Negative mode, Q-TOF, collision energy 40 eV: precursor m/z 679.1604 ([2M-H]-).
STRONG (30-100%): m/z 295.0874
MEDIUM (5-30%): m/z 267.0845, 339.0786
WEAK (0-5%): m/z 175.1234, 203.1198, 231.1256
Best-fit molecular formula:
C13H16N4O5S
Predicted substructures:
carboxylic acid; sulfonamide; piperidine; furan
Proposed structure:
Cc1cc(S(=O)(=O)N2CCCC(n3ccnn3)C2)oc1C(=O)O
Can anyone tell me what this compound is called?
3-methyl-5-{[3-(1H-1,2,3-triazol-1-yl)piperidin-1-yl]sulfonyl}furan-2-carboxylic acid
